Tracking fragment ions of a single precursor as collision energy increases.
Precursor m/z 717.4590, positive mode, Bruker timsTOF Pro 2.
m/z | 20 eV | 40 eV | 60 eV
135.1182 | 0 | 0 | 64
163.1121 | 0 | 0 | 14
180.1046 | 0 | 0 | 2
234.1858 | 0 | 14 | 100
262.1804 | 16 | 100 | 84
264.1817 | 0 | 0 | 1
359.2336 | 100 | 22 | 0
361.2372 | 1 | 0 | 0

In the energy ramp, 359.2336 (C21H31N2O3+) starts as the base peak and 234.1858 (C15H24NO+) ends as it.
Ion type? [2M+H]+
From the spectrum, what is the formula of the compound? C21H30N2O3
In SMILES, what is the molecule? CC(C)C(NC(=O)C12CC3CC(CC(C3)C1)C2)C(=O)NCc1ccoc1
Annotated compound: 2-[(adamantan-1-yl)formamido]-N-[(furan-3-yl)methyl]-3-methylbutanamide
